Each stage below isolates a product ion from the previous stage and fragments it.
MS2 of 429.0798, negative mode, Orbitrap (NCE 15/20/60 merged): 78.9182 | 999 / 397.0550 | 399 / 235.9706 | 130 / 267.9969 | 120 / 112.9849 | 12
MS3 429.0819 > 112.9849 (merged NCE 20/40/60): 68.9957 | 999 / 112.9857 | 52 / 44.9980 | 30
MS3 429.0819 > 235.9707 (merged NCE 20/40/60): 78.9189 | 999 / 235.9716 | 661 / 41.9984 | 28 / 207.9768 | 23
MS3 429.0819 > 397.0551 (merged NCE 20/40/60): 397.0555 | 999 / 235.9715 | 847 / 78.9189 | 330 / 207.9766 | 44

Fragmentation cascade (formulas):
C21H22BrN2O3- -(C11H15NO2)-> C10H7BrNO-
C21H22BrN2O3- -(CH4O)-> C20H18BrN2O2-
1. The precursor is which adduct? [M-H]-
2. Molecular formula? C21H23BrN2O3
3. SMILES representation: COC(=O)N1CCc2ccc(Br)cc2C1C(=O)Nc1c(C)cc(C)cc1C
